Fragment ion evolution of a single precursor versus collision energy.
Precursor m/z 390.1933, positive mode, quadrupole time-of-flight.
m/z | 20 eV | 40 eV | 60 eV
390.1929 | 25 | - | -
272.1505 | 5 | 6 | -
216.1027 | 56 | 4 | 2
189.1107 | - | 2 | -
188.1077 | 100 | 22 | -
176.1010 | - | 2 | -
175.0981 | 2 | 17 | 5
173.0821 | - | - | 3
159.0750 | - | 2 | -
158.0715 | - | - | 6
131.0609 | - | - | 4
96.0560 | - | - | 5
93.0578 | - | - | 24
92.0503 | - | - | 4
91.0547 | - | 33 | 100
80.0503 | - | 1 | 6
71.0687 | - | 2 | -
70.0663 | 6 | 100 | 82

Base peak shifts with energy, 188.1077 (C12H14NO+) first, then 91.0547 (C7H7+) at the top of the ramp.
ADDUCT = [M+H]+
FRAGMENTS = 216.1027 C13H14NO2+, 188.1077 C12H14NO+, 175.0981 C9H11N4+, 93.0578 C6H7N+, 91.0547 C7H7+, 70.0663 C4H8N+
FORMULA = C22H23N5O2
SMILES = O=C(Nc1cnn(Cc2ccncc2)c1)C1CCCN1C(=O)Cc1ccccc1
